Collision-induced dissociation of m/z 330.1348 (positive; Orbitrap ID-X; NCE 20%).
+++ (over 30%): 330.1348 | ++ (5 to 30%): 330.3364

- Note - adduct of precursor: [M+H]+
- Neutral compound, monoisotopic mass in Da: 329.1277
- Candidate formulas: C15H20FNO6 (+0.2 ppm), C19H15N5O (-0.4 ppm), C19H23NS2 (+1.0 ppm), C11H25ClN3O4P (+1.2 ppm), C9H21F2N7S2 (+2.2 ppm); 22 CHNOPSFCl formulas within 5 ppm
- Give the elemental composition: C19H15N5O
